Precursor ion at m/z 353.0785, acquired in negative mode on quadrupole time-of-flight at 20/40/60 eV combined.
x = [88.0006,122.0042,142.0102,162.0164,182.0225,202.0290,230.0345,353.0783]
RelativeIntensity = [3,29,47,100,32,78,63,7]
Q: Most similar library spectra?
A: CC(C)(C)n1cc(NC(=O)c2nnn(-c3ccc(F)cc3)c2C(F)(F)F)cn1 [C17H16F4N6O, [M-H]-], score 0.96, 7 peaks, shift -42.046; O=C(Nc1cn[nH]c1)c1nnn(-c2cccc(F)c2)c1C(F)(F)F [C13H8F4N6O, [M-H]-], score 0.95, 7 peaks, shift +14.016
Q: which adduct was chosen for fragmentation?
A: [M-H]-
Q: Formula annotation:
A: C14H10F4N6O
Q: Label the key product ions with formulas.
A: 230.0345 C9H4F4N3-
Q: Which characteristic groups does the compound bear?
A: amide, benzene ring, pyrazole, trifluoromethyl, aryl fluoride
Q: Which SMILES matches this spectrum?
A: c1cc(F)ccc1-n1nnc(C(=O)Nc2cnn(C)c2)c1C(F)(F)F
